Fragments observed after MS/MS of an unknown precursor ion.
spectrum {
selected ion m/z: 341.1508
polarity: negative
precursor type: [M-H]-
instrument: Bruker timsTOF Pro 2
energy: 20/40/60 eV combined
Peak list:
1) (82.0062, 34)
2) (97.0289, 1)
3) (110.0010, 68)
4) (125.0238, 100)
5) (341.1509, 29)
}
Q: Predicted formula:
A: C19H22N2O4
Q: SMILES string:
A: COc1coc(C(=O)NC2CN(Cc3ccccc3)CC2C)cc1=O
